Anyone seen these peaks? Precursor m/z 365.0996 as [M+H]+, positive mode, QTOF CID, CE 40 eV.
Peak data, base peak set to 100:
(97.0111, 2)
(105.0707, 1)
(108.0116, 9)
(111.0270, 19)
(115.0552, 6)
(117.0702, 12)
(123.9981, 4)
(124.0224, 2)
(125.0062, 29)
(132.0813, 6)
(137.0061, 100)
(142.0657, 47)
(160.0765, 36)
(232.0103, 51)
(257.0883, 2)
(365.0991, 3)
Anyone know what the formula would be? C17H20N2O3S2
Give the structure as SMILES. CS(=O)(=O)NCCc1ccc(C(=O)N2CCc3ccccc3C2)s1
